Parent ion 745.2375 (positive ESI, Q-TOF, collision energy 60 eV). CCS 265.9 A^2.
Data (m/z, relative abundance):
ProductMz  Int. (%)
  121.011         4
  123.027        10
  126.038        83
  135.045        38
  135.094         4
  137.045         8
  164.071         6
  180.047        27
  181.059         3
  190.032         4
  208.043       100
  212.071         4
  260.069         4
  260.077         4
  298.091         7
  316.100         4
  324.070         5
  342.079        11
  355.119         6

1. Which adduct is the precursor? [2M+H]+
2. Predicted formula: C19H20N2O4S
3. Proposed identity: 4-({N-methyl-1-[1-methyl-5-oxo-2-(thiophen-2-yl)pyrrolidin-3-yl]formamido}methyl)benzoic acid
4. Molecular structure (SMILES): C(c1ccc(C(=O)O)cc1)N(C)C(=O)C1CC(=O)N(C)C1c1cccs1
